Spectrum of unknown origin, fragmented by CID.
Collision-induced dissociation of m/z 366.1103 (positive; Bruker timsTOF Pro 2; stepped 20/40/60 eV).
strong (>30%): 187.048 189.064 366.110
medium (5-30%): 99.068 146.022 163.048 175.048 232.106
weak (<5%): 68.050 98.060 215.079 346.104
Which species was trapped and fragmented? [M+H]+. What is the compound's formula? C14H18F3N3O3S. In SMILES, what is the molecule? CC(C(=O)N1CCN(c2ccc(C(F)(F)F)cn2)CC1)S(C)(=O)=O. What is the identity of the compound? 2-methanesulfonyl-1-{4-[5-(trifluoromethyl)pyridin-2-yl]piperazin-1-yl}propan-1-one.
